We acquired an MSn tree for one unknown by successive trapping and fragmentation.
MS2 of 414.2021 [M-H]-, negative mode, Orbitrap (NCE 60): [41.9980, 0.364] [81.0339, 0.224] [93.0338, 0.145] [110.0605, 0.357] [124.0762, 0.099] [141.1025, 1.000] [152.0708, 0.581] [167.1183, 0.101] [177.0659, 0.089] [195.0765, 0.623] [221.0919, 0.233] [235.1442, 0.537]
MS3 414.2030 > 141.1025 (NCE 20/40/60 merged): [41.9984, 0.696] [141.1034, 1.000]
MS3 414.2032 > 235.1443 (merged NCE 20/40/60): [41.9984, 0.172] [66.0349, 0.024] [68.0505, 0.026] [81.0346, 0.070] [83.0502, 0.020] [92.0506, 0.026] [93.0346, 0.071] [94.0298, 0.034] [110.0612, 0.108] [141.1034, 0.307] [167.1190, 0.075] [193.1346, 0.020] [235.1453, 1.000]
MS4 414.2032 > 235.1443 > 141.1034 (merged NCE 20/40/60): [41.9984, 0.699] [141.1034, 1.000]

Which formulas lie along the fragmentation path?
C22H28N3O5- -(C15H15NO4)-> C7H13N2O-
C22H28N3O5- -(C9H9NO3)-> C13H19N2O2- -(C6H6O)-> C7H13N2O-
What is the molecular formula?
C22H29N3O5
SMILES:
COC(=O)c1c(C)[nH]c(C(=O)N2CCC(CC(=O)NCc3ccc(C)o3)CC2)c1C
